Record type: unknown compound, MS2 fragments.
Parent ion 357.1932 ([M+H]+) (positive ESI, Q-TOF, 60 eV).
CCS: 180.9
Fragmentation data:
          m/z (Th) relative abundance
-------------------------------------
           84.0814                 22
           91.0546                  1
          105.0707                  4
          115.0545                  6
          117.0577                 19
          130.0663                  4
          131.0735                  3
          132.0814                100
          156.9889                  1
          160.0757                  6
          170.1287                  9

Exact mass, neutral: 356.1848. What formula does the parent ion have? C19H25N4O3+. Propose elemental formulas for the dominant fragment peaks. 132.0814 C9H10N+, 117.0577 C8H7N+, 84.0814 C5H10N+. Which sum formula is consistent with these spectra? C19H24N4O3. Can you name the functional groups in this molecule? amide, lactam, urea, benzene ring, piperidine. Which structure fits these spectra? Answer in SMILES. C1CC(=O)N(CC(=O)N2CCCC(N3CCNC3=O)C2)c2ccccc21.
